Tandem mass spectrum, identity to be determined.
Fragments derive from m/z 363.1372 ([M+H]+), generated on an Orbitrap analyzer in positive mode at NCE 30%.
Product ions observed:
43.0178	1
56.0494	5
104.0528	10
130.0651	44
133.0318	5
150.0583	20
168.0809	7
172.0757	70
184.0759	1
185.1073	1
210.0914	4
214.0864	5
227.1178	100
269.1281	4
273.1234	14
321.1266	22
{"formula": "C18H22N2O4S", "smiles": "CSCCC(NC(=O)CCn1cc(C(C)=O)c2ccccc21)C(=O)O", "name": "(2S)-2-[3-(3-acetylindol-1-yl)propanoylamino]-4-methylsulfanylbutanoic acid"}
